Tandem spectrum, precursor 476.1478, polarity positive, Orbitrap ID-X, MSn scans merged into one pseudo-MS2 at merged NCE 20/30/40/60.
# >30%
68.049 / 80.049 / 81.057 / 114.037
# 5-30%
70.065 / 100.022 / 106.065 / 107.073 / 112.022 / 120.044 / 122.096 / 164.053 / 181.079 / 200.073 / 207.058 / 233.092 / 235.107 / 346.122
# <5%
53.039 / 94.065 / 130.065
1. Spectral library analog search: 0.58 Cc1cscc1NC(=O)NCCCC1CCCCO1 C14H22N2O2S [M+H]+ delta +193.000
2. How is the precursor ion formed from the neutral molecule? [M+H]+
3. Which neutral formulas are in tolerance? C23H18FN7O4 (+0.2 ppm), C22H25N3O7S (-1.7 ppm), C22H28ClF2NO4S (+2.0 ppm), C26H17N7O3 (+2.6 ppm), C16H31Cl2N5O5S (-3.7 ppm); 152 CHNOPSFCl formulas within 5 ppm
4. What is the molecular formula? C22H25N3O7S
5. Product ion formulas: 233.092 C12H13N2O3+; 114.037 C5H8NS+; 81.057 C5H7N+; 80.049 C5H6N+; 68.049 C4H6N+
6. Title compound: Ertapenem
7. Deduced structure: CC(O)C1C(=O)N2C(C(=O)O)=C(SC3CNC(C(=O)Nc4cccc(C(=O)O)c4)C3)C(C)C12
